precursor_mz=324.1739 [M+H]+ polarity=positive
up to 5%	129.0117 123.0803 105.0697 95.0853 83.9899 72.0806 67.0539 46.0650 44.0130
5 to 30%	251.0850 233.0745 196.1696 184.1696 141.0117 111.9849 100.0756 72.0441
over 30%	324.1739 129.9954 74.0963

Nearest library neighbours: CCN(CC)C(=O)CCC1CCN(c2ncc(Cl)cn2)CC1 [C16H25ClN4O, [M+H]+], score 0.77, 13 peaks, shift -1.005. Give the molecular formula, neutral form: C16H25N3O2S. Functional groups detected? amide, piperidine. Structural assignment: CCN(CC)C(=O)CCC1CCN(C(=O)c2ccsn2)CC1. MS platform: Orbitrap ID-X. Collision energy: merged NCE 20/30/60.
